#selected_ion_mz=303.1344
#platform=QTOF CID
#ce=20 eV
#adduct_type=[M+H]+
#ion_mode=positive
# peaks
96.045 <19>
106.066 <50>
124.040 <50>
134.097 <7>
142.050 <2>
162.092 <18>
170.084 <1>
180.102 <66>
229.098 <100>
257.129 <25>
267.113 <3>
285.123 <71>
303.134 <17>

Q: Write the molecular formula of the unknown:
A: C16H18N2O4
Q: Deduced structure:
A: O=C(Cc1cc(C)on1)Nc1ccc(CC(C)C(=O)O)cc1
